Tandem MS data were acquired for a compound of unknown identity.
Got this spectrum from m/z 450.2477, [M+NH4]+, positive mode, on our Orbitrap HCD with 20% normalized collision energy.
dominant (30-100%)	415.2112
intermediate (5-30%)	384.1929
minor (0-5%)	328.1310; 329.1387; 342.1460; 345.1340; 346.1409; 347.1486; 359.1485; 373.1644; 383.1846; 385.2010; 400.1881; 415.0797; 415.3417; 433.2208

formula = C24H32O7
groups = alcohol; methoxy; benzene ring
name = Schisandrin
smiles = O(C)c1c(OC)cc2c(c1OC)-c1c(cc(OC)c(OC)c1OC)CC(C)(O)C(C)C2
